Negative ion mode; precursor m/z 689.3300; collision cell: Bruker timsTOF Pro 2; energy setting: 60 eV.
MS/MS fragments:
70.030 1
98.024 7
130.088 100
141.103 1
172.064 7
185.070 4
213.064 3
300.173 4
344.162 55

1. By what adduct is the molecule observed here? [2M-H]-
2. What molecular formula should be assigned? C18H23N3O4
3. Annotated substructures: carboxylic acid, amide, benzene ring
4. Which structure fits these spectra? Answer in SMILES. Cc1ccc(-c2noc(CCC(=O)NC(C(=O)O)C(C)(C)C)n2)cc1
